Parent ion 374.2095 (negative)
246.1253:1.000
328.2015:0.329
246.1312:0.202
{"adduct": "[M+HCOO]-", "neutral_mass": "329.2103", "candidate_formulas": "C11H29ClFN7O (+2.1 ppm), C19H27N3O2 (+2.9 ppm), C14H28ClN7 (+5.5 ppm), C16H28F5N (-8.8 ppm); 19 CHNOPSFCl formulas within 10 ppm", "formula": "C19H27N3O2", "fragments": "328.2015 C19H26N3O2-; 246.1253 C13H16N3O2-", "smiles": "C=CCC(CC)NC(=O)NCC1CC(=O)N(C)C1c1ccccc1", "instrument": "Bruker timsTOF Pro 2", "collision_energy": "stepped 20/40 eV", "ccs": "192.5"}
